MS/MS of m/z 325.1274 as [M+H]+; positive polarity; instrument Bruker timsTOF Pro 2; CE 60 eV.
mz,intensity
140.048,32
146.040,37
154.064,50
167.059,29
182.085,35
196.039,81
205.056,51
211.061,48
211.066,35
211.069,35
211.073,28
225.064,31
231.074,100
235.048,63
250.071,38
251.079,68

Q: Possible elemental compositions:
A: C15H15F3N4O (+1.0 ppm), C14H20ClF3N2O (-4.6 ppm), C10H16N10OS (-8.6 ppm); 56 CHNOPSFCl formulas within 10 ppm
Q: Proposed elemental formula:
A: C15H15F3N4O
Q: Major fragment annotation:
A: 251.079 C13H10F3N2+, 250.071 C13H9F3N2+, 235.048 C12H6F3N2+, 225.064 C11H8F3N2+, 211.066 C13H8FN2+, 205.056 C11H7F2N2+, 154.064 C11H8N+, 140.048 C10H6N+
Q: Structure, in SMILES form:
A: NC(=O)C1CN(c2cc(C(F)(F)F)nc3ccccc23)CCN1
